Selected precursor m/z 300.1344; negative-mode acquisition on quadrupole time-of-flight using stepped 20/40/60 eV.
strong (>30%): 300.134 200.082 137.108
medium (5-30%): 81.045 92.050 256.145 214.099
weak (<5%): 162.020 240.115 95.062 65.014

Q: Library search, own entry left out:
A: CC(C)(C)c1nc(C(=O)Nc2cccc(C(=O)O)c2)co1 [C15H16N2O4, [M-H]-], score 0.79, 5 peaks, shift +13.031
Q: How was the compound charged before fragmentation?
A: [M-H]-
Q: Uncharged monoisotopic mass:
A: 301.1426
Q: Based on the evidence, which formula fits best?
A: C16H19N3O3
Q: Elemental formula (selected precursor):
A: C16H18N3O3-
Q: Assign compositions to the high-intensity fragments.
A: 256.145 C15H18N3O-; 214.099 C12H12N3O-; 200.082 C11H10N3O-; 137.108 C8H13N2-; 92.050 C6H6N-; 81.045 C4H5N2-
Q: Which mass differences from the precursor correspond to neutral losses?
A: CO2 (carbon dioxide) to 256.145
Q: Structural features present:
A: carboxylic acid, amide, benzene ring, pyrazole
Q: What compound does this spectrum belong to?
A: 3-[5-methyl-1-(2-methylpropyl)-1H-pyrazole-4-amido]benzoic acid
Q: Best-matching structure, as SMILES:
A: Cc1c(C(=O)Nc2cccc(C(=O)O)c2)cnn1CC(C)C
